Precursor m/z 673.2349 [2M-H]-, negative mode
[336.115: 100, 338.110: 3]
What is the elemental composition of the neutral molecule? C14H19N5O3S. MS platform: Bruker timsTOF Pro 2. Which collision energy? 20 eV. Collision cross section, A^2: 246.3.
